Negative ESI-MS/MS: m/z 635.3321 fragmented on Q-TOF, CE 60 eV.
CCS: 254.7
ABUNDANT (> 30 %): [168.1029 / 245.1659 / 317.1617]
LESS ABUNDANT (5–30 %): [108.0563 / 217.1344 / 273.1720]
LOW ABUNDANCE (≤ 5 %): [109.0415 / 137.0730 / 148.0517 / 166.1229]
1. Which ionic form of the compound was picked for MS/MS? [2M-H]-
2. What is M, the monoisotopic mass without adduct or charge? 318.1692
3. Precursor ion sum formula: C32H43N8O6-
4. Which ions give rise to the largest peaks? 317.1617 C16H21N4O3-, 273.1720 C15H21N4O-, 168.1029 C9H14NO2-, 166.1229 C10H16NO-, 108.0563 C5H6N3-
5. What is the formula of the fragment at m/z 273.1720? C15H21N4O-
6. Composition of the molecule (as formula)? C16H22N4O3
7. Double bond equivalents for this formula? 8
8. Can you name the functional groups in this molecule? carboxylic acid, amide, pyrrolidine
9. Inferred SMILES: n1(CC(=O)N2C(C(=O)O)CC3CCCCC32)cc(C2CC2)nn1
